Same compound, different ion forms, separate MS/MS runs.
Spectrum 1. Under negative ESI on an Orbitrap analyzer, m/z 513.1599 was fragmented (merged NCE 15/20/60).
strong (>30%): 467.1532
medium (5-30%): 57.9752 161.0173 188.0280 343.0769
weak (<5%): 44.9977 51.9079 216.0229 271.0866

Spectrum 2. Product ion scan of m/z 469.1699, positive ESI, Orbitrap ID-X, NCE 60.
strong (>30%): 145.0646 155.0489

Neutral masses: 468.1617 from 513.1599 as [M+HCOO]-, 468.1626 from 469.1699 as [M+H]+.
1. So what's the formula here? C27H24N4O2S
2. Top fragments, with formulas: from the [M+HCOO]- precursor, 467.1532 C27H23N4O2S-, 188.0280 C9H6N3S-, 161.0173 C8H5N2S-
3. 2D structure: O=C(Nc1ccccc1-c1cn2c(CN3CCC(O)C3)csc2n1)c1ccc2ccccc2c1
